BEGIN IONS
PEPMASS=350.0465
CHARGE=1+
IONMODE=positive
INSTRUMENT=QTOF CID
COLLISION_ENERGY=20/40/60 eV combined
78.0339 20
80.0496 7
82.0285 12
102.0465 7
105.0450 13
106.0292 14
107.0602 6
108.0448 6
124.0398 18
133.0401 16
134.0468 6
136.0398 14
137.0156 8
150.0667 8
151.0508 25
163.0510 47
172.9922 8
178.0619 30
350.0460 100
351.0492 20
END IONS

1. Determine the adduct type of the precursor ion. [M+H]+
2. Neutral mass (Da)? 349.0385
3. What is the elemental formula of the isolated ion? C16H14Cl2N3O2+
4. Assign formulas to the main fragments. 178.0619 C8H8N3O2+; 163.0510 C8H7N2O2+; 150.0667 C7H8N3O+; 133.0401 C7H5N2O+; 105.0450 C6H5N2+
5. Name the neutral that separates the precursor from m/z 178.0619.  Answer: C8H6Cl2
6. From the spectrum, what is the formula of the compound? C16H13Cl2N3O2
7. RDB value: 11
8. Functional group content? amide, benzene ring, pyridine, aryl chloride
9. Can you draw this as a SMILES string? Cc1noc2ncc(C(=O)NC(C)c3ccc(Cl)c(Cl)c3)cc12
